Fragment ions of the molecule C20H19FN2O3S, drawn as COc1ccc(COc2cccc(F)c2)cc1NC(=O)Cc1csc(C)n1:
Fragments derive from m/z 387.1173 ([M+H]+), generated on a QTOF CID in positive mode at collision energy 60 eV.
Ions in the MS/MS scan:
[154.032,5]
[140.017,7]
[136.076,9]
[122.060,31]
[121.052,17]
[112.022,100]
[93.058,4]
[70.995,42]
